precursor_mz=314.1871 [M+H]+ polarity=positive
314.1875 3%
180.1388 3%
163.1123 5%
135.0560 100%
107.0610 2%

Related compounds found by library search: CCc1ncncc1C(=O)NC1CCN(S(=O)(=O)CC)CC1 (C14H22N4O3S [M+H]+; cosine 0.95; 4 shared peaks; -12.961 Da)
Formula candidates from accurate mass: C15H24FN3O3 (-1.1 ppm), C18H23N3O2 (+2.5 ppm), C12H25F2N3O4 (-4.8 ppm), C12H28ClN3O4 (+9.5 ppm); 25 CHNOPSFCl formulas within 10 ppm
Molecular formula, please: C18H23N3O2
What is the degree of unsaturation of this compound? 9
Groups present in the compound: amide; piperidine; furan
What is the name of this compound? 1-[4-methyl-2-(5-methylfuran-2-yl)piperidin-1-yl]-3-(pyrazin-2-yl)propan-1-one
Enter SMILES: Cc1ccc(C2CC(C)CCN2C(=O)CCc2cnccn2)o1
Instrument: Bruker timsTOF Pro 2
Collision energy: 20 eV
Collision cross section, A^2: 177.5
